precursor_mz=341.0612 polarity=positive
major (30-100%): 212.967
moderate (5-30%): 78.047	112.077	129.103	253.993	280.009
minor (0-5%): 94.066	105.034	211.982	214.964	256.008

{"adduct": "[M+H]+", "formula": "C13H17BrN4O2", "smiles": "c1(Br)c(C2CC2)n[nH]c1C(=O)N1CCOC2CNCC21", "instrument": "Bruker timsTOF Pro 2", "collision_energy": "40 eV", "ccs": "170.6"}
